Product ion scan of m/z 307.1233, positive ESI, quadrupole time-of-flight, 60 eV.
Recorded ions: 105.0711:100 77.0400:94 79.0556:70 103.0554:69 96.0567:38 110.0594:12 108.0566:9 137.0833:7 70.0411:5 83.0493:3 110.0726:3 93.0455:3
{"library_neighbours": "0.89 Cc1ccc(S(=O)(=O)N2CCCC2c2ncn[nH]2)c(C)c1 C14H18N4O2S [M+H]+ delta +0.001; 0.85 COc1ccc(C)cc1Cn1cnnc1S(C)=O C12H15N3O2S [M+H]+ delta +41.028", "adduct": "[M+H]+", "formula": "C14H18N4O2S", "fragments": "105.0711 C8H9+, 103.0554 C8H7+, 77.0400 C6H5+", "smiles": "Cc1ccc(S(=O)(=O)N2CCC(c3nnc[nH]3)C2)c(C)c1"}
